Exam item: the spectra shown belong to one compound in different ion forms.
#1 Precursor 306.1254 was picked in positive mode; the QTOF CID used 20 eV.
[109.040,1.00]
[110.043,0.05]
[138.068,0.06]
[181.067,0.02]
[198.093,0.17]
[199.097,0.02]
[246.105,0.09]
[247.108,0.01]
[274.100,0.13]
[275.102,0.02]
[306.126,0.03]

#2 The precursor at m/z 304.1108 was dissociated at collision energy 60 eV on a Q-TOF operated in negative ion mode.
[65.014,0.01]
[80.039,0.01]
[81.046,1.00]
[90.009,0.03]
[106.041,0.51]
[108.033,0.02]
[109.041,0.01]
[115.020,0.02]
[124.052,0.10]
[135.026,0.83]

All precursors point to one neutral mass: 305.1181 from 306.1254 as [M+H]+, 305.1181 from 304.1108 as [M-H]-.
formula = C15H16FN3O3
fragments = from the [M+H]+ precursor, 274.100 C14H13FN3O2+, 246.105 C13H13FN3O+, 198.093 C10H13FNO2+, 109.040 C5H5N2O+
smiles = N(CC(C(=O)OC)c1ccc(F)cc1)C(=O)c1cn[nH]c1C
name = methyl 2-(4-fluorophenyl)-3-[(5-methyl-1H-pyrazol-4-yl)formamido]propanoate
